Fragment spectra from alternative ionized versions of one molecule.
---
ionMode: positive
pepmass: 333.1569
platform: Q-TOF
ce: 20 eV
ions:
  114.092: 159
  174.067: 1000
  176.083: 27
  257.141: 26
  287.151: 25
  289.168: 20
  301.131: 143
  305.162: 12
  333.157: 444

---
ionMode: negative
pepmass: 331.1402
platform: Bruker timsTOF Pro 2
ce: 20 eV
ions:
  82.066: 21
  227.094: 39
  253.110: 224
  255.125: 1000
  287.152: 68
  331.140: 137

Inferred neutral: 332.1496 from 333.1569 as [M+H]+; 332.1475 from 331.1402 as [M-H]-
Formula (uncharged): C16H20N4O4. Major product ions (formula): from the [M+H]+ precursor, 301.131 C15H17N4O3+, 174.067 C9H8N3O+, 114.092 C6H12NO+. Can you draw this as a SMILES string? C(=O)(c1cnc2c(c1)c(C)nn2C)N1CCCC1(COC)C(=O)O. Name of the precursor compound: 1-{1,3-dimethyl-1H-pyrazolo[3,4-b]pyridine-5-carbonyl}-2-(methoxymethyl)pyrrolidine-2-carboxylic acid.
